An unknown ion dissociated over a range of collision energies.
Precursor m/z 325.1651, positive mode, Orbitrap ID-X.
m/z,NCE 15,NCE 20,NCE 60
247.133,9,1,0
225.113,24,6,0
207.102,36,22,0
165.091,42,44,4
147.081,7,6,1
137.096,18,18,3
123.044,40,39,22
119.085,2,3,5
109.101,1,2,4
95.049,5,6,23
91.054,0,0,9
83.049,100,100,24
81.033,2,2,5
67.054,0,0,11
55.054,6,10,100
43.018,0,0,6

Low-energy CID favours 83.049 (C5H7O+), whereas high-energy CID favours 55.054 (C4H7+).
Question: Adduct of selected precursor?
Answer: [M+H]+
Question: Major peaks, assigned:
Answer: 225.113 C12H17O4+; 207.102 C12H15O3+; 165.091 C10H13O2+; 137.096 C9H13O+; 123.044 C7H7O2+; 95.049 C6H7O+; 83.049 C5H7O+; 67.054 C5H7+
Question: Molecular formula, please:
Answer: C17H24O6
Question: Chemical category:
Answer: Prenol lipids / Monoterpenoids
Question: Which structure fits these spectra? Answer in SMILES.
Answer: O=C(C)OC1C(=O)C(CO)=CC(OC(=O)C(C)=CC)C1C(C)C
Question: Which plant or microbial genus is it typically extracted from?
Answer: Sphaeranthus
